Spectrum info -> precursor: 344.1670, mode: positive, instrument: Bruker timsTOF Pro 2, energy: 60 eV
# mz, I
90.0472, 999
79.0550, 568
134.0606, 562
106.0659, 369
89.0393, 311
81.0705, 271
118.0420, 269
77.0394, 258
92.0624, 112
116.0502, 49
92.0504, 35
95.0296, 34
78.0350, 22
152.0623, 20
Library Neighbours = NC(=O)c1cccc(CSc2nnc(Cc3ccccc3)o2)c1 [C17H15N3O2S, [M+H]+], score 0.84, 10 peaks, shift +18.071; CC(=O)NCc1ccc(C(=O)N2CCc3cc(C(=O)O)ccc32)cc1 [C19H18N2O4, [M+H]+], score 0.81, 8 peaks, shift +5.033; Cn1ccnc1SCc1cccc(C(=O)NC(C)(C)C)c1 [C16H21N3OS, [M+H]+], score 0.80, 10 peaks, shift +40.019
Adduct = [M+H]+
Formula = C20H22FNO3
Smiles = O=C(NC(CCO)C1CC1)c1cccc(COc2cccc(F)c2)c1
Name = N-(1-cyclopropyl-3-hydroxypropyl)-3-[(3-fluorophenoxy)methyl]benzamide
